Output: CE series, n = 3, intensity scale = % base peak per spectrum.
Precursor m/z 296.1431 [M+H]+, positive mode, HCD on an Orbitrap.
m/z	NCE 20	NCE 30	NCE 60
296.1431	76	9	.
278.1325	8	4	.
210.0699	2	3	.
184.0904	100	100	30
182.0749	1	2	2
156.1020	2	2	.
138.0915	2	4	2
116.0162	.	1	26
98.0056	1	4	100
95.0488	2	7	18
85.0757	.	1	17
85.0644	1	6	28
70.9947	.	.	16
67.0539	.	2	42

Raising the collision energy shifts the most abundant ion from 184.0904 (C8H14N3S+) to 98.0056 (C4H4NS+).
1. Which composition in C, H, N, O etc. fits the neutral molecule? C14H21N3O2S
2. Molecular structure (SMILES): O=C(N1CCN(Cc2cscn2)CC1)C1(O)CCCC1
